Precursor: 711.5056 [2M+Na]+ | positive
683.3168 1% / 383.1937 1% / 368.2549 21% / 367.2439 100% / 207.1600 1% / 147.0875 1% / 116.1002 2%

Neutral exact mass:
344.2576
Neutral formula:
C20H32N4O
Moieties:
amide, piperidine
What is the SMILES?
Cn1cnnc1CC1CCN(C(=O)C2CCC3CCCCC3C2)CC1
Give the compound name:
1-(decahydronaphthalene-2-carbonyl)-4-[(4-methyl-4H-1,2,4-triazol-3-yl)methyl]piperidine
MS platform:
Bruker timsTOF Pro 2
CE:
60 eV
Collision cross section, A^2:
271.0
